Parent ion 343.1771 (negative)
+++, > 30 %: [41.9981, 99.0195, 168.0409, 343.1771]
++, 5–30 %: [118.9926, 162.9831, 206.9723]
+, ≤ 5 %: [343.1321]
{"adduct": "[M-H]-", "neutral_mass": "344.1848", "candidate_formulas": "C13H25ClN8O (+1.1 ppm), C18H24N4O3 (-1.3 ppm), C17H32Cl2F2 (-1.6 ppm), C12H30Cl2N6O (-4.2 ppm); 23 CHNOPSFCl formulas within 5 ppm", "formula": "C18H24N4O3", "fragments": "168.0409 C6H6N3O3-, 99.0195 C3H3N2O2-, 41.9981 CNO-", "smiles": "O=C(NCCN1C(=O)CNC1=O)N1CCC(Cc2ccccc2)CC1", "name": "4-benzyl-N-[2-(2,5-dioxoimidazolidin-1-yl)ethyl]piperidine-1-carboxamide", "instrument": "Orbitrap ID-X", "collision_energy": "stepped or merged NCE 20/30/60"}
